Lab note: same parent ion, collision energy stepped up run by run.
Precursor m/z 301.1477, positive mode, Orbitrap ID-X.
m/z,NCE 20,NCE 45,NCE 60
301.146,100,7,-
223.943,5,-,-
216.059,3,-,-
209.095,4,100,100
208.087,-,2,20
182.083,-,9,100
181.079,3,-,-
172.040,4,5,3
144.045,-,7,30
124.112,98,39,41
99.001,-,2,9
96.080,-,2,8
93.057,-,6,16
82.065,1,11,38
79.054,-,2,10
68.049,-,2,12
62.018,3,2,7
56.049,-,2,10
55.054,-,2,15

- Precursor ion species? [M+H]+
- What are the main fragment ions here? 124.112 C8H14N+; 93.057 C6H7N+; 82.065 C5H8N+; 79.054 C6H7+; 68.049 C4H6N+; 55.054 C4H7+
- Determine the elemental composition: C16H20N4S
- Putative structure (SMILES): CC1CC(Nc2nc(-c3ccccc3)ns2)CN1C1CC1
